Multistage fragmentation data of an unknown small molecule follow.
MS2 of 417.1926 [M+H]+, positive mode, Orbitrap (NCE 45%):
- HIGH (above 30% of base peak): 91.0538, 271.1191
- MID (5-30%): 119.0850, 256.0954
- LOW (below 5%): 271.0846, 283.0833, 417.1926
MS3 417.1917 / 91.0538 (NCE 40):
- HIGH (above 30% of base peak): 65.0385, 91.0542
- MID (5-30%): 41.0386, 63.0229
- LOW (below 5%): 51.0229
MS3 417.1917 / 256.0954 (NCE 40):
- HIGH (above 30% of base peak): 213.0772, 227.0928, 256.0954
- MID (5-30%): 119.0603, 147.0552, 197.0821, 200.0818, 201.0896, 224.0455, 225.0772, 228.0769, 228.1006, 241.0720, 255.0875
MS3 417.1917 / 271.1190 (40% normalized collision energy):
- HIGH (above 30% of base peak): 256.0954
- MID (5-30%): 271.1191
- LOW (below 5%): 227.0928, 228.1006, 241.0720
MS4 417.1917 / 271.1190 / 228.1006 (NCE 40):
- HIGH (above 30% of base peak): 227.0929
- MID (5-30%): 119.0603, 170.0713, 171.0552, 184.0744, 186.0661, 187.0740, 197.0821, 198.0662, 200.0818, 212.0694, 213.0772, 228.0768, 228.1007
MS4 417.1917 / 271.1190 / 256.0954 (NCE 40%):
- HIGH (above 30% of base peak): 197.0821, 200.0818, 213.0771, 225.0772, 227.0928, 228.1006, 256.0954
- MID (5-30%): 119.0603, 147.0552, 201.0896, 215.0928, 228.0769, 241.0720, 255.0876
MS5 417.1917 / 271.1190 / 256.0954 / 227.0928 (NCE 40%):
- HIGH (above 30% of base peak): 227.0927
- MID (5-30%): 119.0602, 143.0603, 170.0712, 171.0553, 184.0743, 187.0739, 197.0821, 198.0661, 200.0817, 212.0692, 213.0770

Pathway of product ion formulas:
C24H25N4O3+, minus C17H18N4O3 gives C7H7+
C24H25N4O3+, minus C11H13O gives C13H12N4O2+
C24H25N4O3+, minus C10H10O gives C14H15N4O2+, minus C2H3O gives C12H12N4O+
C24H25N4O3+, minus C10H10O gives C14H15N4O2+, minus CH3 gives C13H12N4O2+, minus CHO gives C12H11N4O+
1. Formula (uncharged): C24H24N4O3
2. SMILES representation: c1ccccc1C(CC)C(=O)Nc1cc(-c2cn3nc(OC)ccc3n2)ccc1OC
